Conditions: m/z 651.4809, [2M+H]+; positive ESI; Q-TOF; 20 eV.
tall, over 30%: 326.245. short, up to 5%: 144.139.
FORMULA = C17H31N3O3
SMILES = CCCN1CC(CNC(=O)N2CCCOC(C(C)C)C2)CC1=O
